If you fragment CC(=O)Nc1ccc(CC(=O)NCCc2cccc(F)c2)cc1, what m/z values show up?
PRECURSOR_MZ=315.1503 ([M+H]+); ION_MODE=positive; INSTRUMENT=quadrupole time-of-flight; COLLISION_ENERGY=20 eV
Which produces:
strong (>30%): 140.088 [C8H11FN+] 148.076 315.151 [C18H20FN2O2+]
medium (5-30%): 106.066 123.061 [C8H8F+] 176.071 [C10H10NO2+]
